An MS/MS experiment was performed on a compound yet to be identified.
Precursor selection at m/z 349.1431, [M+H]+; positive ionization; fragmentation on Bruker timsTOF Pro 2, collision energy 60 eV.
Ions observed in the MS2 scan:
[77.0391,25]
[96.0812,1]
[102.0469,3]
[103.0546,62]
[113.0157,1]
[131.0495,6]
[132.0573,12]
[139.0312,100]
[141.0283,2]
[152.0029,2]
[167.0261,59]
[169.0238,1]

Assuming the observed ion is [M+H]+, M is 349.1431 - 1.0073 = 348.1358 Da.
82 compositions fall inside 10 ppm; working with C17H21ClN4O2 (+1.5 ppm; RDBE 9).
Assign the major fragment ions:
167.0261 C9H8ClO+, loss of C8H14N4O
139.0312 C8H8Cl+, loss of C9H14N4O2
131.0495 C9H7O+, loss of C8H15ClN4O
103.0546 C8H7+, loss of C9H15ClN4O2
102.0469 C8H6+, loss of C9H16ClN4O2
77.0391 C6H5+, loss of C11H17ClN4O2; phenyl
Putative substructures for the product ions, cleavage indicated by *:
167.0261 *Cc1cc(Cl)cc2c1OCC2
131.0495 *Cc1cc(*)cc2c1OCC2
Assigned: 1-[(5-chloro-2,3-dihydro-1-benzofuran-7-yl)methyl]-3-[(1H-1,2,3-triazol-1-yl)methyl]piperidin-3-ol / C17H21ClN4O2 / OC1(Cn2ccnn2)CCCN(Cc2cc(Cl)cc3c2OCC3)C1
